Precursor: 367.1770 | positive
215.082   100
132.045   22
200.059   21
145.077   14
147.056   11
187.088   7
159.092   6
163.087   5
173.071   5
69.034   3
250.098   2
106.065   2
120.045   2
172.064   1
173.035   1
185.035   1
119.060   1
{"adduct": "[M+H]+", "formula": "C20H22N4O3", "fragments": "215.082 C12H11N2O2+; 200.059 C11H8N2O2+; 147.056 C8H7N2O+; 145.077 C9H9N2+; 132.045 C8H6NO+", "rdbe": "12", "smiles": "CNC(=O)c1ccccc1NCC(=O)N1c2ccccc2NC(=O)CC1C", "name": "N-methyl-2-{[2-(2-methyl-4-oxo-2,3,4,5-tetrahydro-1H-1,5-benzodiazepin-1-yl)-2-oxoethyl]amino}benzamide", "instrument": "Bruker timsTOF Pro 2", "collision_energy": "40 eV", "ccs": "186.1"}
